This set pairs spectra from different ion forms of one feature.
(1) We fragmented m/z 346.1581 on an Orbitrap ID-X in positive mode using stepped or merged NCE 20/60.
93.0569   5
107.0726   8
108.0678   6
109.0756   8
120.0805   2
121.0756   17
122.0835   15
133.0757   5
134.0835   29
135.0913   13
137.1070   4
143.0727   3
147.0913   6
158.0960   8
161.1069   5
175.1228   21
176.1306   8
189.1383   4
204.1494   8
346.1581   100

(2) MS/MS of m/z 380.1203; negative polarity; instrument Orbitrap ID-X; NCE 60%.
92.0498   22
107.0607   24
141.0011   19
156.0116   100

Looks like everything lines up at 345.1508 from 346.1581 as [M+H]+, 345.1509 from 380.1203 as [M+Cl]- neutral.
Top-ranked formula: C18H23N3O2S
Assign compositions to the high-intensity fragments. from the [M+Cl]- precursor, 141.0011 C6H5O2S-
In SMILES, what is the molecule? Cc1cc(N2CCC(CNS(=O)(=O)c3ccccc3)CC2)ccn1
